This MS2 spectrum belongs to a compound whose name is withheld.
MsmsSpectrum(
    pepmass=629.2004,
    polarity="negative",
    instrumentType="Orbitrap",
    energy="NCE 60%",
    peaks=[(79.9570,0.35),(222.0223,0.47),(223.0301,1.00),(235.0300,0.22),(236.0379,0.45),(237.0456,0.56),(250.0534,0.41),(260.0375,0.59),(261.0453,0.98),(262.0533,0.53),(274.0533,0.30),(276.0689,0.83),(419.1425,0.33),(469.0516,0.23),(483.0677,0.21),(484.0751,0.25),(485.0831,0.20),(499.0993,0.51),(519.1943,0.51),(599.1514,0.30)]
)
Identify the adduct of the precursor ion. [M-H]-. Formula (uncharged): C31H38N2O8S2. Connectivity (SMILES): CCN1C(=CC=CC2=[N+](CCCCCC(=O)O)c3ccc(S(=O)(=O)O)cc3C2(C)C)C(C)(C)c2cc(S(=O)(=O)[O-])ccc21.
